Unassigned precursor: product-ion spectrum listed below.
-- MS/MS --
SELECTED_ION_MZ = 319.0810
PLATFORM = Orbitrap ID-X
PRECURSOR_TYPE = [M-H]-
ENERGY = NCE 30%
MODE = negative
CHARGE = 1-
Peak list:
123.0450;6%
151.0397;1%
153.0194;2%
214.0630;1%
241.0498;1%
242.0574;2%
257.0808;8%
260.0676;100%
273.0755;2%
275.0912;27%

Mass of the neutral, [M-H]- basis: 319.0810 + 1.0073 = 320.0883 Da
Neutral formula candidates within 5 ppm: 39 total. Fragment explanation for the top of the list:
C10H23ClFN2O2PS -2.4 ppm, 90%
C14H18F2O4S -3.5 ppm, 96%
C10H9FN10O2 -3.5 ppm, 89%
C16H16O7 -4.1 ppm, 99%
C12H12F4N4O2 -4.3 ppm, 89%
Taking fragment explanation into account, C16H16O7 ranks highest (-4.1 ppm; RDBE 9).
Given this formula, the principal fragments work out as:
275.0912 C15H15O5-, loss of carbon dioxide (CO2)
260.0676 C14H12O5-, loss of C2H3O2
257.0808 C15H13O4-, loss of CH2O3
123.0450 C7H7O2-, loss of C9H8O5
Interpreted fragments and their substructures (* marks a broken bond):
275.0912 *c1c(O)cc(C)cc1Oc1c(O)cc(OC)cc1CO
Answer: barceloneic acid A; C16H16O7; c1c(C)cc(Oc2c(O)cc(OC)cc2CO)c(C(=O)O)c1O
Compound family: Benzene and substituted derivatives / Diphenylethers
